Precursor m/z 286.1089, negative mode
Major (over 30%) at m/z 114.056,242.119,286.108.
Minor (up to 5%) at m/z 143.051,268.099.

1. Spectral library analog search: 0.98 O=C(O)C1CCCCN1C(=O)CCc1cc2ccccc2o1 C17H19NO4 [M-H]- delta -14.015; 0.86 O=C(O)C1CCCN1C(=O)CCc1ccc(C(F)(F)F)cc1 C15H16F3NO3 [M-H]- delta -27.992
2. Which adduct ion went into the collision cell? [M-H]-
3. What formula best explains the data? C16H17NO4
4. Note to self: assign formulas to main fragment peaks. 242.119 C15H16NO2-; 114.056 C5H8NO2-
5. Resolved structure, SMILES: O=C(O)C1CCCN1C(=O)CCc1cc2ccccc2o1
6. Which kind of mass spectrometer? Bruker timsTOF Pro 2
7. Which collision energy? 20 eV
8. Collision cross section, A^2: 172.7
